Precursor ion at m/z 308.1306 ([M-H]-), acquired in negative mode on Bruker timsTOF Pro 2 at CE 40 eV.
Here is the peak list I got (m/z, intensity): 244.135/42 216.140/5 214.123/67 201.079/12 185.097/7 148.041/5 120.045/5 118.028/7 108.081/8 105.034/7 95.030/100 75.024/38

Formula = C16H20FNO4
Smiles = CCCC1(CO)CCN(C(=O)c2ccc(C(=O)O)cc2F)C1
